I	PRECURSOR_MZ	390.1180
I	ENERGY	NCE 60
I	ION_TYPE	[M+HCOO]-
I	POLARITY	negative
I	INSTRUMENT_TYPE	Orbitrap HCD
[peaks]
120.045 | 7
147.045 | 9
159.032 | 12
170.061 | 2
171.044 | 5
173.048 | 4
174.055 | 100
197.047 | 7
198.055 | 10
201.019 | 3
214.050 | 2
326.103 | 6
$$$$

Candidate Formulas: C13H23Cl2F2N3O (+3.4 ppm), C14H15N7O4 (+3.6 ppm), C18H19NO6 (-4.2 ppm); 33 CHNOPSFCl formulas within 5 ppm
Formula: C18H19NO6
Rdbe: 10
